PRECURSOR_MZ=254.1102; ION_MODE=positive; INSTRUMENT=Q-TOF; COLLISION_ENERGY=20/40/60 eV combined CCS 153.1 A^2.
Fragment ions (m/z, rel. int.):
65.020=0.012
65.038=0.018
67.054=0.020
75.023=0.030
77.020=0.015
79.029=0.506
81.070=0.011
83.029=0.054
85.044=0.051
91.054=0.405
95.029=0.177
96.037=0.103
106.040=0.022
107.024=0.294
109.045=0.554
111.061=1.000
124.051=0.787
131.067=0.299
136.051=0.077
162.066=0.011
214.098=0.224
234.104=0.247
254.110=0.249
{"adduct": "[M+H-H2O]+", "formula": "C12H15F2N3O2", "precursor_ion": "C12H14F2N3O+", "fragments": "131.067 C7H9F2+; 124.051 C5H6N3O+; 111.061 C7H8F+; 109.045 C7H6F+; 79.029 C4H3N2+", "rdbe": "6", "smiles": "O=C(NCC1(O)CCC(F)(F)CC1)c1cnccn1"}
